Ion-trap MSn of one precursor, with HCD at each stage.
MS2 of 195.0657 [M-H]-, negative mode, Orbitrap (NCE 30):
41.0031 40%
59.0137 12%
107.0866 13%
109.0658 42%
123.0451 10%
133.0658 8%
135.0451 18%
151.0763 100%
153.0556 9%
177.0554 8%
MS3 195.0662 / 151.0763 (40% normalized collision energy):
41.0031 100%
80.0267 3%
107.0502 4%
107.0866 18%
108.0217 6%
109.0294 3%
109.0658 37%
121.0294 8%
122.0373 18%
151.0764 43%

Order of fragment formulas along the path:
C10H11O4-, minus CO2 gives C9H11O2-
formula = C10H12O4
class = Pyrans / Pyranones and derivatives
smiles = OC(=O)CCCc1ccc(=O)oc1C
